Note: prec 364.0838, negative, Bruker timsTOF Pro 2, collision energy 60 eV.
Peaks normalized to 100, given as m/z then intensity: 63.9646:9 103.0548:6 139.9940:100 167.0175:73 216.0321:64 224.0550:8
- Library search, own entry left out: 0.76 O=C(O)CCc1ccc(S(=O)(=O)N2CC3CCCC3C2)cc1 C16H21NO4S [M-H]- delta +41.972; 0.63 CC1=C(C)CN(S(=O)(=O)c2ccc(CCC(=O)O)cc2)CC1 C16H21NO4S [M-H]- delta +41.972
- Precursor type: [M-H]-
- Exact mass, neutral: 365.0909
- Give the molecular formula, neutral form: C15H18F3NO4S
- SMILES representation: O=C(O)CCc1ccc(S(=O)(=O)N2CCCC(C(F)(F)F)C2)cc1
